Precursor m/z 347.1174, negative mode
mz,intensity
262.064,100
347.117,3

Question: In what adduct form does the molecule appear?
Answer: [M-H]-
Question: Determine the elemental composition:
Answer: C16H20N4O3S
Question: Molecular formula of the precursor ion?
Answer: C16H19N4O3S-
Question: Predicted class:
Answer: Pyridinesulfonamides
Question: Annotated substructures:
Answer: aniline nitrogen, sulfonamide, urea, benzene ring, pyridine
Question: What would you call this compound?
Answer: Torasemide
Question: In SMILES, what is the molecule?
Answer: c1(Nc2ccncc2S(=O)(=O)NC(=O)NC(C)C)cccc(C)c1
Question: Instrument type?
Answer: Orbitrap ID-X
Question: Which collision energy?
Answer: NCE 15%
